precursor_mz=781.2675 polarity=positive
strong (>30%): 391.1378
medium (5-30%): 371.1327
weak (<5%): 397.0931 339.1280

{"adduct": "[2M+H]+", "neutral_mass": "390.1304", "formula": "C19H17F3N4O2", "fragments": "391.1378 C19H18F3N4O2+", "instrument": "Bruker timsTOF Pro 2", "collision_energy": "stepped 20/40/60 eV", "ccs": "279.2"}
